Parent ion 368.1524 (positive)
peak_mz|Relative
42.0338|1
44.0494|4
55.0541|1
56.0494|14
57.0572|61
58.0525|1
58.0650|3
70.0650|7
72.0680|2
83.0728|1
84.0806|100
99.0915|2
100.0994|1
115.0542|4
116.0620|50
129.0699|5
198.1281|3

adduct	[M+H]+
formula	C21H22ClN3O
fragments	129.0699 C10H9+, 116.0620 C9H8+, 115.0542 C9H7+, 84.0806 C5H10N+, 70.0650 C4H8N+, 57.0572 C3H7N+, 56.0494 C3H6N+, 44.0494 C2H6N+
smiles	N#Cc1ccc(OC2c3ccccc3CC2N2CCCC(N)C2)c(Cl)c1
instrument	Orbitrap ID-X
collision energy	NCE 60
